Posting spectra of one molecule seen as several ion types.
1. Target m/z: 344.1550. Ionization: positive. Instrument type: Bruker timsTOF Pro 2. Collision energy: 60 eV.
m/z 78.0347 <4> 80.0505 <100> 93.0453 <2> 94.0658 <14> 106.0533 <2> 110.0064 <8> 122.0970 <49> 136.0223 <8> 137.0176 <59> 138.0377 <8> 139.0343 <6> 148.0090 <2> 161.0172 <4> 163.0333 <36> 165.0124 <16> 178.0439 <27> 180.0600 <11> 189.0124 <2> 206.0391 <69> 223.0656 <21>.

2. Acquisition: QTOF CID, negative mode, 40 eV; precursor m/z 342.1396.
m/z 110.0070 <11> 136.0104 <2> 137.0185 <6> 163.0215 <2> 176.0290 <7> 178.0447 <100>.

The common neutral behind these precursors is 343.1477 from 344.1550 as [M+H]+, 343.1469 from 342.1396 as [M-H]-.
{"formula": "C17H21N5OS", "fragments": "from the [M-H]- precursor, 178.0447 C8H8N3S-, 176.0290 C8H6N3S-", "smiles": "CCCn1ccc(CNC(=O)c2sc3nc(C)nc(N)c3c2C)c1"}
